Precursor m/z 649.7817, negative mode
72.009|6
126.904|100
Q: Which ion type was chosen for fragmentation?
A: [M-H]-
Q: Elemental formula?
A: C15H12I3NO4
Q: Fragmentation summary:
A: 126.904 I-, 72.009 C2H2NO2-
Q: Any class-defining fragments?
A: 126.904 = iodide
Q: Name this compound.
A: liothyronine
Q: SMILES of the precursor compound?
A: NC(Cc1cc(I)c(Oc2ccc(O)c(I)c2)c(I)c1)C(=O)O
Q: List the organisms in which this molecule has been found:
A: Homo sapiens
Q: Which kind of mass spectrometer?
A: Orbitrap ID-X
Q: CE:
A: NCE 20/30/60 merged
